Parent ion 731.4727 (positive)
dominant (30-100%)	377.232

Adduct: [2M+Na]+
Formula: C21H30N4O
Precursor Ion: C42H60N8NaO2+
Fragments: 377.232 C21H30N4NaO+
Instrument: Bruker timsTOF Pro 2
Collision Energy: 20 eV
Ccs: 291.2
